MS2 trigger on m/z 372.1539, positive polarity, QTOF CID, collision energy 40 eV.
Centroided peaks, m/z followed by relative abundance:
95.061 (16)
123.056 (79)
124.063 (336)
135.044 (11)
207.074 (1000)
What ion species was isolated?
[M+H]+
How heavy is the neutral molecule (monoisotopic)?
371.1457
Give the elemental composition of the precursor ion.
C17H21F3N3O3+
Give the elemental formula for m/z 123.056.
C6H7N2O+
If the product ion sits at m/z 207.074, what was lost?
C9H11NO2
Anyone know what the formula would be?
C17H20F3N3O3
Which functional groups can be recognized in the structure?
tertiary amine, benzene ring, pyrazole, trifluoromethyl
Candidate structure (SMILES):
Cc1nn(C)c(OCC(F)(F)F)c1CN(C)Cc1ccc2c(c1)OCO2
